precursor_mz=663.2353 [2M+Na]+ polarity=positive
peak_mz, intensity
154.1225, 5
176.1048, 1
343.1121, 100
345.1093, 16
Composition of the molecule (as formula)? C13H24N2O3S2. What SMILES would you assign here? CC1(C(=O)NCCS(=O)(=O)N2CCSCC2)CCCC1. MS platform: Bruker timsTOF Pro 2. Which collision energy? 60 eV. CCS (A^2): 249.2.
